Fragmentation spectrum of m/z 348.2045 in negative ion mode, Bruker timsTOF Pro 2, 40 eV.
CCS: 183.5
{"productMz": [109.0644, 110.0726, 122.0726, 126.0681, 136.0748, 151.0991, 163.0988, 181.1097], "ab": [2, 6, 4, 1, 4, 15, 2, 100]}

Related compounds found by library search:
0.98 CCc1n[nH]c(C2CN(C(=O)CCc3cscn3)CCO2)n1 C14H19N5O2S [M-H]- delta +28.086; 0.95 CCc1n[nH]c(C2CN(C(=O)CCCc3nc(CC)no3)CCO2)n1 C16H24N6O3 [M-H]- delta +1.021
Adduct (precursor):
[M-H]-
Formula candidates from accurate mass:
C17H27N5O3 (+1.1 ppm), C17H35NO2S2 (+2.4 ppm), C11H28N9O2P (+4.1 ppm), C12H27F4N5O2 (+4.8 ppm), C12H25F2N9O (-9.3 ppm); 18 CHNOPSFCl formulas within 10 ppm
Write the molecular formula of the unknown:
C17H27N5O3
What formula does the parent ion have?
C17H26N5O3-
What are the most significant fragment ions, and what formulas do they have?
181.1097 C8H13N4O-; 151.0991 C7H11N4-; 136.0748 C8H10NO-; 122.0726 C6H8N3-; 110.0726 C5H8N3-
Canonical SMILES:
CCc1n[nH]c(C2CN(C(=O)CC3CCCCN3C(C)=O)CCO2)n1
